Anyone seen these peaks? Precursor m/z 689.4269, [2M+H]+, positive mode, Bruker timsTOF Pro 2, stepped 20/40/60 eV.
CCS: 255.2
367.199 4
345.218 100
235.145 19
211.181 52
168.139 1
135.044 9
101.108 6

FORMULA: C20H28N2O3
SMILES: Cc1ccc(O)c(C(=O)N2CCCN(C(=O)CC3CCCC3)CC2)c1
